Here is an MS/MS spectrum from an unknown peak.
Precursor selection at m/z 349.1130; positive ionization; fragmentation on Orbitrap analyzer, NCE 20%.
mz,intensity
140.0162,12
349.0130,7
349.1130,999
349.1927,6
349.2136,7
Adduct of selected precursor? [M+H]+. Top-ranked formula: C18H21ClN2OS. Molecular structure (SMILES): Cc1nc(C)c(C(=O)N2CCCCC(c3ccc(Cl)cc3)C2)s1.
